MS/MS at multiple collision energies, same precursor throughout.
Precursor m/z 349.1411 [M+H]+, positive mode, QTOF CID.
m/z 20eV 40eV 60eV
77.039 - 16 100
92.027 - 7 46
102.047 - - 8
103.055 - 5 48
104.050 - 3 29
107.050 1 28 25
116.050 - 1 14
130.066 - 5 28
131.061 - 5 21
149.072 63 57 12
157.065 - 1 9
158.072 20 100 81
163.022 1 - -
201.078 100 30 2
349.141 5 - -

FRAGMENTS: 158.072 C9H8N3+; 149.072 C8H9N2O+; 131.061 C8H7N2+; 107.050 C7H7O+; 104.050 C7H6N+; 77.039 C6H5+
FORMULA: C18H16N6O2
SMILES: N(Cc1cccc(-c2nnc[nH]2)c1)c1nc(-c2cccc(OC)c2)no1
